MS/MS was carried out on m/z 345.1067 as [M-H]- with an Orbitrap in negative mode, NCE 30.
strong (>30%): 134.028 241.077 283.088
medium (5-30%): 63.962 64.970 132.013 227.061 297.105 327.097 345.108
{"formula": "C13H22N4O3S2", "smiles": "CSCC(C)(O)CNc1ccc(S(=O)(=O)NCC2CC2)nn1", "name": "N-(cyclopropylmethyl)-6-{[2-hydroxy-2-methyl-3-(methylsulfanyl)propyl]amino}pyridazine-3-sulfonamide"}
